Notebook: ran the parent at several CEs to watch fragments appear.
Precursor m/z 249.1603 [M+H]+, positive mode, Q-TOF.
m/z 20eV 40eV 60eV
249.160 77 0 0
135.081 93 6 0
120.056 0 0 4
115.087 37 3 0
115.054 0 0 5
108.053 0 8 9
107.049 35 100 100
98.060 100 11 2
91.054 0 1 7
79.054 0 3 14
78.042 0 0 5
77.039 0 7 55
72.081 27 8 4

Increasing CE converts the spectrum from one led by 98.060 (C5H8NO+) to one led by 107.049 (C7H7O+).
FORMULA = C14H20N2O2
NAME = N-[1-(4-hydroxyphenyl)propan-2-yl]pyrrolidine-1-carboxamide
SMILES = CC(Cc1ccc(O)cc1)NC(=O)N1CCCC1
